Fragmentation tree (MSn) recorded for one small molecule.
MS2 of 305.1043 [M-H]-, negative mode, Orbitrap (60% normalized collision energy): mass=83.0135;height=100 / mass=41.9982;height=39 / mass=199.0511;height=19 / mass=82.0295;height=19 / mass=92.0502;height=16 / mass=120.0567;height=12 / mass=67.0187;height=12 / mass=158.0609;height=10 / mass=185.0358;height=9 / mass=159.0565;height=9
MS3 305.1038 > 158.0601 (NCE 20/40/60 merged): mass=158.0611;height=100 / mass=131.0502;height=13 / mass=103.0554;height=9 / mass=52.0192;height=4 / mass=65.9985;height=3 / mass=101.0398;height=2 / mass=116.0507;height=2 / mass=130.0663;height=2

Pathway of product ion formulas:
C17H13N4O2- -(C7H5N3O)-> C10H8NO-
{"formula": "C17H14N4O2", "smiles": "c1(C)onc(-c2ccccc2)c1C(=O)NN=Cc1ccncc1", "name": "5-methyl-3-phenyl-N'-(4-pyridinylmethylene)-4-isoxazolecarbohydrazide"}
